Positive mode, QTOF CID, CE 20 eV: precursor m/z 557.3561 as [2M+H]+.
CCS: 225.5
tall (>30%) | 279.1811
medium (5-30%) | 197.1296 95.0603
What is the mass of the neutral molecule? 278.1743. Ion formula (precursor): C28H45N8O4+. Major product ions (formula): 279.1811 C14H23N4O2+; 197.1296 C10H17N2O2+; 95.0603 C5H7N2+. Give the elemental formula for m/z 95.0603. C5H7N2+. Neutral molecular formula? C14H22N4O2. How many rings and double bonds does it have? 6. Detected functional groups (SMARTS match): amide; lactam; pyrazole. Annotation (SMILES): CC(C)N(Cc1cnn(C)c1)C(=O)C1CC(=O)N(C)C1. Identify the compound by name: 1-methyl-N-[(1-methyl-1H-pyrazol-4-yl)methyl]-5-oxo-N-(propan-2-yl)pyrrolidine-3-carboxamide.
